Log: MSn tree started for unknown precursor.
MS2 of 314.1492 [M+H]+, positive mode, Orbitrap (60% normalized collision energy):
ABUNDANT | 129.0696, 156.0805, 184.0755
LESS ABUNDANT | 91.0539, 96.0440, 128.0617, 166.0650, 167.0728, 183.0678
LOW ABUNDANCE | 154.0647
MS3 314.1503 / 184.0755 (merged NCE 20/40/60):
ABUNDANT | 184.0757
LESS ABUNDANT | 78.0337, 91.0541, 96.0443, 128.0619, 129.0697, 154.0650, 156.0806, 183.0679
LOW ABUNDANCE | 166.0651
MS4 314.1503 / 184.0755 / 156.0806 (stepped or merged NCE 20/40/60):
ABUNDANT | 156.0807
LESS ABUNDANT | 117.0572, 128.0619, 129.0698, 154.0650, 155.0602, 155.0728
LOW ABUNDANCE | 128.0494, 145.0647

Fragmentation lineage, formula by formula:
C17H20N3O3+, minus C5H10N2O2 gives C12H10NO+, minus CO gives C11H10N+
What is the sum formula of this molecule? C17H19N3O3
Compound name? 2-ACETAMIDO-N-METHYL-N-[(2-PHENOXYPYRIDIN-3-YL)METHYL]ACETAMIDE
In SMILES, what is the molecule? CC(=O)NCC(=O)N(C)Cc1cccnc1Oc1ccccc1
